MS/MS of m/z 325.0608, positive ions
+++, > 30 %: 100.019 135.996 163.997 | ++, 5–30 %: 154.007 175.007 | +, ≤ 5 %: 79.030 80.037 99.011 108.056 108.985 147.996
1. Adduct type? [M+H]+
2. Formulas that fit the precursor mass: C9H14Cl2F4N4 (+1.1 ppm), C15H9ClN6O (+2.7 ppm), C8H11F2N6O4P (-3.8 ppm), C11H13N6O2PS (-7.1 ppm); 100 CHNOPSFCl formulas within 10 ppm
3. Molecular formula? C15H9ClN6O
4. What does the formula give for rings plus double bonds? 14
5. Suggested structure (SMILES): c1(C#N)ccc(Cl)c(C(=O)Nc2cnn(-c3ncccn3)c2)c1
6. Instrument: Bruker timsTOF Pro 2
7. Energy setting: 60 eV
